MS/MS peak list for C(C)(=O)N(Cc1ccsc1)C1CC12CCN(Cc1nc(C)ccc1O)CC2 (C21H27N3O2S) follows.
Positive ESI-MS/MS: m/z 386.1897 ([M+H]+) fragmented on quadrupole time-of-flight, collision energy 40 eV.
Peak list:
strong (>30%): 97.011 [C5H5S+] 122.060 [C7H8NO+] 265.138 [C14H21N2OS+]
medium (5-30%): 94.066 [C6H8N+] 108.081 [C7H10N+] 110.097 [C7H12N+] 126.038 [C6H8NS+] 168.049 [C8H10NOS+] 206.101 [C12H16NS+] 223.127 [C12H19N2S+] 236.112 [C13H18NOS+]
weak (<5%): 156.048 [C7H10NOS+] 167.118 [C9H15N2O+] 235.127 [C13H19N2S+] 277.138 [C15H21N2OS+] 386.191 [C21H28N3O2S+]
Collision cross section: 193.0
